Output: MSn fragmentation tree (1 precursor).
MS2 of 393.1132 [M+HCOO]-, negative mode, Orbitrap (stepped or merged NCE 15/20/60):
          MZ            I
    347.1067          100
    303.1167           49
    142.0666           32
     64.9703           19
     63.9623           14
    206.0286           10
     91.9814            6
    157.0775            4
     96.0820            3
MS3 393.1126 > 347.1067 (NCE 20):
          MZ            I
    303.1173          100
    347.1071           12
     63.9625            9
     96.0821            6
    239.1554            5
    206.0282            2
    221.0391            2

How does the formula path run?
C18H21N2O6S- -(CH2O2)-> C17H19N2O4S-
Molecular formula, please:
C17H20N2O4S
Propose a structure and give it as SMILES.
c1ccnc2c(S(=O)(=O)N3CCC(C(=O)O)C3CC)c(C)ccc12
